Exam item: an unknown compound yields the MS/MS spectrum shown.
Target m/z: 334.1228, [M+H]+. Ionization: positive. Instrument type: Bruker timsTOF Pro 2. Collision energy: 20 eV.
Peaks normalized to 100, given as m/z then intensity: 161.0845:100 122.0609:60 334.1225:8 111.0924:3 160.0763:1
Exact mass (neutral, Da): 333.1147
Ion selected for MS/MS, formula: C16H20N3O3S+
Key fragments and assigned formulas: 161.0845 C10H11NO+, 122.0609 C7H8NO+, 111.0924 C6H11N2+
Can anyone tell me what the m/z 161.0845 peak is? C10H11NO+
Formula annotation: C16H19N3O3S
What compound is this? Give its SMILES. c1c(S(=O)(=O)N(C)c2ccc(OCC#C)cc2)ncn1C(C)C
